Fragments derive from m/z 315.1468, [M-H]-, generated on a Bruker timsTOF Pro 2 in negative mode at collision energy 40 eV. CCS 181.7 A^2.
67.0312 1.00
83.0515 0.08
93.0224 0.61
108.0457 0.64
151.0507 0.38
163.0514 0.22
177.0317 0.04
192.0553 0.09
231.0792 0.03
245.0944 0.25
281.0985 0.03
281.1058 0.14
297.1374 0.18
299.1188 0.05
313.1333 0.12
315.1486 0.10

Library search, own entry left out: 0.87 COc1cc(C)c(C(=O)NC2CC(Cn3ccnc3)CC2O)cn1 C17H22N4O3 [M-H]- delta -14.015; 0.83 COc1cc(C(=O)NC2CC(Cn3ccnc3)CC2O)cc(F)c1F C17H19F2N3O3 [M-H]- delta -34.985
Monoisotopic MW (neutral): 316.1535
Formula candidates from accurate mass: C16H20N4O3 (+1.7 ppm), C13H21FN4O4 (-1.9 ppm), C14H22F2N4S (+2.4 ppm), C11H26FN2O5P (-7.1 ppm), C16H23ClF2N2 (+7.3 ppm); 36 CHNOPSFCl formulas within 10 ppm
Neutral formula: C16H20N4O3
Which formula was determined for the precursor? C16H19N4O3-
SMILES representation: COc1cncc(C(=O)NC2CC(Cn3ccnc3)CC2O)c1
